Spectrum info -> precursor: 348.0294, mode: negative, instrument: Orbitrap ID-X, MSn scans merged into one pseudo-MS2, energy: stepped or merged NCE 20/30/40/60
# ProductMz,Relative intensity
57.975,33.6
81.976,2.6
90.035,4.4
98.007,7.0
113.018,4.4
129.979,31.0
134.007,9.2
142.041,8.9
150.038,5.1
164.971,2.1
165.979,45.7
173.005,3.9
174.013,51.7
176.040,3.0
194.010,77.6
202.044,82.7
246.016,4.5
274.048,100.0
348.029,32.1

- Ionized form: [M-H]-
- Neutral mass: 349.0377
- Which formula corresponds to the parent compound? C15H15N3OS3
- State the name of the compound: N-(3-cyano-4,5,6,7-tetrahydro-1-benzothiophen-2-yl)-2-[(4-methyl-1,3-thiazol-2-yl)sulfanyl]acetamide
- Write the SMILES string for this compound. Cc1csc(SCC(=O)Nc2sc3c(c2C#N)CCCC3)n1
